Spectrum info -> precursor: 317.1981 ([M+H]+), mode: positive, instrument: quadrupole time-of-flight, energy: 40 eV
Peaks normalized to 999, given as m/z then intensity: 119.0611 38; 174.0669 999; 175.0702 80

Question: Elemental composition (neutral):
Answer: C17H24N4O2
Question: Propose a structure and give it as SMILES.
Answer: C(=O)(c1cnn(C)c1-n1cccc1)N1CCC(O)CC(C)(C)C1
